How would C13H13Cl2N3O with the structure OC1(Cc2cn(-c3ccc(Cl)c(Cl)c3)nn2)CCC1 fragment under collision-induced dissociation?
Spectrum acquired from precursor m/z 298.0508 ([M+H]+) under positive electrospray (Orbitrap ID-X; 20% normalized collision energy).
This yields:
mz <- c(81.070, 91.054, 171.972, 189.034, 202.042, 216.058, 217.065, 224.003, 237.011, 252.034, 280.040, 298.051)
intensity <- c(130, 22, 278, 22, 34, 50, 39, 222, 22, 152, 999, 63)
